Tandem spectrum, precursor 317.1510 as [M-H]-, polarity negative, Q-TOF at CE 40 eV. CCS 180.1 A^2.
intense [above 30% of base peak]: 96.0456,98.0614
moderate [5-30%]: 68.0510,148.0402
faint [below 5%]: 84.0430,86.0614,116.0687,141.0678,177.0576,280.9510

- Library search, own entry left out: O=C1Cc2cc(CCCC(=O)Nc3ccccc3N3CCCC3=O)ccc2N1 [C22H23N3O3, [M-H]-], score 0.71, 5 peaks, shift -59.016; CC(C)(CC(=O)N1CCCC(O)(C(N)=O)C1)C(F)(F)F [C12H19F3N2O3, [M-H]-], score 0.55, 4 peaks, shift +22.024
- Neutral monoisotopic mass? 318.1580
- Which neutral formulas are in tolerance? C17H22N2O4 (+1.0 ppm), C17H22F4O (-7.5 ppm), C13H18N8O2 (+9.4 ppm); 33 CHNOPSFCl formulas within 10 ppm
- Formula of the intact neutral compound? C17H22N2O4
- Proposed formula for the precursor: C17H21N2O4-
- Annotated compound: (3R)-3-(hydroxymethyl)-N-[2-(2-methyl-1-benzofuran-3-yl)ethyl]morpholine-4-carboxamide
- Putative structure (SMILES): Cc1oc2ccccc2c1CCNC(=O)N1CCOCC1CO
